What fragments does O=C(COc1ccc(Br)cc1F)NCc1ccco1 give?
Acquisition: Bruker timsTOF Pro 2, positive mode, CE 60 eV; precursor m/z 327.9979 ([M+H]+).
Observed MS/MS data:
n & ProductMz & norm. int. \\
1 & 81.0342 & 100 \\
2 & 96.0356 & 35 \\
3 & 98.0619 & 7 \\
4 & 110.0573 & 3 \\
5 & 124.0305 & 6 \\
6 & 154.9486 & 7 \\
7 & 174.9359 & 14 \\
8 & 176.9526 & 8 \\
9 & 186.9534 & 11 \\
10 & 202.9501 & 4 \\
11 & 204.9468 & 5 \\
